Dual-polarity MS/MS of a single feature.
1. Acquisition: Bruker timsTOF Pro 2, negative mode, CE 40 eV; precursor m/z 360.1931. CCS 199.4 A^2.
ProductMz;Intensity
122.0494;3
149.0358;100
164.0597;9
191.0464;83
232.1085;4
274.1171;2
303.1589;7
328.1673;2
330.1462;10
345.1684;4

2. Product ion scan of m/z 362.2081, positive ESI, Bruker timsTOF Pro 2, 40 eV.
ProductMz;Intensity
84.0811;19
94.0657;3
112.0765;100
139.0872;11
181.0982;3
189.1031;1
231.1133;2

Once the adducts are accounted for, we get 361.2004 from 360.1931 as [M-H]-, 361.2008 from 362.2081 as [M+H]+.
Formula	C19H27N3O4
Fragments	from the [M+H]+ precursor, 181.0982 C9H13N2O2+, 139.0872 C7H11N2O+, 112.0765 C6H10NO+, 94.0657 C6H8N+, 84.0811 C5H10N+
Smiles	COc1ccc(NC(=O)C2CCN(C(=O)C(C)C)CC2)cc1NC(C)=O
